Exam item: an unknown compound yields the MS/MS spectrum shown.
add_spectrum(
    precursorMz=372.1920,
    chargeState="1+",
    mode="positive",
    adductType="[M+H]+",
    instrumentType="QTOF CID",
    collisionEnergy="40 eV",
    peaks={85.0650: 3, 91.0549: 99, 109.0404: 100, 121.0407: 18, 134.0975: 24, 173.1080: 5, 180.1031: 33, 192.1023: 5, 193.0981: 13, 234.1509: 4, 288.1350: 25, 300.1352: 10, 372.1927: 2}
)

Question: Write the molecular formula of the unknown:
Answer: C20H25N3O4
Question: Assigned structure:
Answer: Cc1c(C(=O)N(Cc2ccccc2)C(C)C(=O)O)cnn1C1CCOCC1
